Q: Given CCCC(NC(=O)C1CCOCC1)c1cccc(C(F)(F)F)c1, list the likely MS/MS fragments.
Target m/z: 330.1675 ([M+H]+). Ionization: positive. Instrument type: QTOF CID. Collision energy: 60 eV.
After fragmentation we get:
mzs: [91.054, 109.045, 119.030, 139.036, 159.042]
intensities: [0.02, 0.35, 0.06, 0.05, 1.00]
Ion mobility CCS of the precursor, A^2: 178.3
